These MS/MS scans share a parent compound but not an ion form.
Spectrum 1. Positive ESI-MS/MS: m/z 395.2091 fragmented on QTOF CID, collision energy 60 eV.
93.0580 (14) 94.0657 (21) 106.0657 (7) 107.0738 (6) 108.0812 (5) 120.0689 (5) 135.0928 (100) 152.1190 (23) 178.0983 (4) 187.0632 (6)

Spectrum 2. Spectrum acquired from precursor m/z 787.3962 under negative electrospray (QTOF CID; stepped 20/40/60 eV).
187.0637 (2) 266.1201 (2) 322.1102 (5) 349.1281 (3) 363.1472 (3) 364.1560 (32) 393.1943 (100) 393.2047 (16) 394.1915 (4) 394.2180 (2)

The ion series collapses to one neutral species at 394.2018 from 395.2091 as [M+H]+, 394.2017 from 787.3962 as [2M-H]-.
1. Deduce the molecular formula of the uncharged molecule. C22H26N4O3
2. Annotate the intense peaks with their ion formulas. from the [M+H]+ precursor, 152.1190 C8H14N3+, 135.0928 C8H11N2+, 106.0657 C7H8N+, 94.0657 C6H8N+, 93.0580 C6H7N+
3. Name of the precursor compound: N-{[6-(dimethylamino)pyridin-3-yl]methyl}-5-ethoxy-2-methyl-2H,3H,8H-furo[3,2-g]indole-7-carboxamide
4. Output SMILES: C(=O)(NCc1ccc(N(C)C)nc1)c1cc2c(OCC)cc3c(c2[nH]1)OC(C)C3
